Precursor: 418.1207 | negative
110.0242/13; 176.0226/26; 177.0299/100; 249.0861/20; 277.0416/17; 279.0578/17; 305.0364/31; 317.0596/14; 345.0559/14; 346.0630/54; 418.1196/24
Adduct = [M-H]-
Candidate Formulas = C17H19FN7O3P (+2.1 ppm), C13H24F2N3O8P (+2.5 ppm), C24H19F2N3S (+2.9 ppm), C20H19F2N3O5 (-3.1 ppm), C16H15F6N7 (-3.2 ppm); 97 CHNOPSFCl formulas within 5 ppm
Formula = C20H19F2N3O5
Groups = amide, lactam, benzene ring, pyridine, aryl fluoride
Name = Dolutegravir
Smiles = CC1CCOC2Cn3cc(C(=O)NCc4ccc(F)cc4F)c(=O)c(O)c3C(=O)N12
Instrument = Orbitrap ID-X
Collision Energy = NCE 45%
